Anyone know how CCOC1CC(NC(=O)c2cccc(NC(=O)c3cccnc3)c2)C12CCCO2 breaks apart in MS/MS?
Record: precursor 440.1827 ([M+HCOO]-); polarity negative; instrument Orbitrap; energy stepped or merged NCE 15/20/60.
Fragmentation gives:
>30%:
187.0506 [C10H7N2O2-]	266.0929 [C15H12N3O2-]	394.1773 [C22H24N3O4-]
5-30%:
92.0500 [C6H6N-]
<5%:
41.9981 [CNO-]	172.0272 [C9H4N2O2-]	197.0713 [C12H9N2O-]
